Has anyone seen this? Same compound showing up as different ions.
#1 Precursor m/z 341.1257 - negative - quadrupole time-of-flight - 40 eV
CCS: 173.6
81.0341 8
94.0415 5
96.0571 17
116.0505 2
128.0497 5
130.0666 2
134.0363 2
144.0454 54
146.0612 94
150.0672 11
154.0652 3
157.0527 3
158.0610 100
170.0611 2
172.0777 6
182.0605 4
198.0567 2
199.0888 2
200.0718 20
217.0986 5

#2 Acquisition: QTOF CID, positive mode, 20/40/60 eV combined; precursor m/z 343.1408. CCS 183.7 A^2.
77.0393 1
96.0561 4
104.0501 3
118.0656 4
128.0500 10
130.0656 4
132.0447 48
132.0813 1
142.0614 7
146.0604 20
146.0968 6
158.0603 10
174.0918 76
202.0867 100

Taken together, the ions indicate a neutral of 342.1330 from 341.1257 as [M-H]-, 342.1335 from 343.1408 as [M+H]+.
Based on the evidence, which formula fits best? C17H18N4O4
Exercise: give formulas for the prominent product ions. from the [M+H]+ precursor, 202.0867 C12H12NO2+; 174.0918 C11H12NO+; 158.0603 C10H8NO+; 146.0604 C9H8NO+; 132.0447 C8H6NO+
Structure, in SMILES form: O=C(O)Cn1ccc(NC(=O)CCC2Cc3ccccc3NC2=O)n1
